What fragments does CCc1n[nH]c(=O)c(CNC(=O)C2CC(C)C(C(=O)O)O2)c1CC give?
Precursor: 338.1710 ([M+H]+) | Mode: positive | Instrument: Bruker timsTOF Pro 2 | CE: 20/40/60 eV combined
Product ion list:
82.0653|5%
83.0495|15%
92.0500|4%
94.0658|4%
101.0602|12%
109.0768|9%
110.0605|8%
137.0717|3%
137.1082|32%
163.0885|2%
165.1030|93%
182.1293|21%
246.1607|3%
274.1549|3%
292.1658|36%
338.1714|100%
